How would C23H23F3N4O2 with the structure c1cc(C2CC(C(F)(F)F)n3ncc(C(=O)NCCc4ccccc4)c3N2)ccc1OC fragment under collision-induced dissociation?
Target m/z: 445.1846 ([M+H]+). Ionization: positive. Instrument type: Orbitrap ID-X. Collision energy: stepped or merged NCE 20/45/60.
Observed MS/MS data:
105.0698 11 C8H9+
120.0192 4 C5H2N3O+
146.0726 8
147.0605 3
165.0512 4 C10H7F2+
180.0382 18
185.0575 3 C10H8F3+
195.0616 13 C11H9F2O+
200.0444 2
215.0678 100 C11H10F3O+
228.0768 50 C12H10N3O2+
246.0873 9
324.0956 45 C15H13F3N3O2+
331.1550 2 C20H19N4O+
349.1656 8 C20H21N4O2+
445.1845 65 C23H24F3N4O2+
